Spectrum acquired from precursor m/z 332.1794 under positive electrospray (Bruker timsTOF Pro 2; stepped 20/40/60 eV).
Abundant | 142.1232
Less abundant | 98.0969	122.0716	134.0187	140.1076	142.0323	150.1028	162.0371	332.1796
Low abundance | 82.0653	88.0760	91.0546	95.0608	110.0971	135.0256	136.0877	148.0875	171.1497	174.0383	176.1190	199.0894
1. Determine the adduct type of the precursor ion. [M+H]+
2. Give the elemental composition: C18H25N3OS
3. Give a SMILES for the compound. OCCN1CCC(CNCc2nc(-c3ccccc3)cs2)CC1
